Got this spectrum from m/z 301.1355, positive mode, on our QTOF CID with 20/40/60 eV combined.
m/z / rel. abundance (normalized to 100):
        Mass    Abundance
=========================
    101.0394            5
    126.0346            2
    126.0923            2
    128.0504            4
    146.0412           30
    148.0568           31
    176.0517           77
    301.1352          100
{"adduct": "[M+H]+", "formula": "C17H17FN2O2", "smiles": "O=C(c1cnc2ccc(F)cc2c1)N1CCOC(C2CC2)C1"}
